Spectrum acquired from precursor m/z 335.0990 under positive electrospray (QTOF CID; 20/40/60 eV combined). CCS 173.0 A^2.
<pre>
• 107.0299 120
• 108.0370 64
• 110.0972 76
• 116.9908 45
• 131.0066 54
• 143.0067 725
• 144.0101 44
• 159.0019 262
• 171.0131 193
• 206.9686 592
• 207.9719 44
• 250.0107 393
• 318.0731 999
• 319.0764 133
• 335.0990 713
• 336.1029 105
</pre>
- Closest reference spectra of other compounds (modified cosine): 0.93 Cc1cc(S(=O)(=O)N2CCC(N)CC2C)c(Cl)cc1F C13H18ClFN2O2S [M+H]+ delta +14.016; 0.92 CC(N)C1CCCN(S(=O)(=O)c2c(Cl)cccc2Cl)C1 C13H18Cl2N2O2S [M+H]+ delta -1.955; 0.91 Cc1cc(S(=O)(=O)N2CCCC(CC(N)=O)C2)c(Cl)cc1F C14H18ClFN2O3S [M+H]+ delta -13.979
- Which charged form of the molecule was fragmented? [M+H]+
- Candidate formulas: C14H20ClFN2O2S (-0.2 ppm), C12H14ClF3N6 (-1.0 ppm), C7H17ClF2N8OS (+4.4 ppm), C12H21F3O3S2 (+9.9 ppm); 93 CHNOPSFCl formulas within 10 ppm
- Chemical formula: C14H20ClFN2O2S
- Which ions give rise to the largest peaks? 318.0731 C14H18ClFNO2S+; 250.0107 C9H10ClFNO2S+; 206.9686 C7H5ClFO2S+; 110.0972 C7H12N+; 107.0299 C7H4F+
- Structure, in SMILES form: Cc1cc(S(=O)(=O)N2CCCC(C(C)N)C2)c(Cl)cc1F
- Common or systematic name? 1-[1-(2-chloro-4-fluoro-5-methylbenzenesulfonyl)piperidin-3-yl]ethan-1-amine
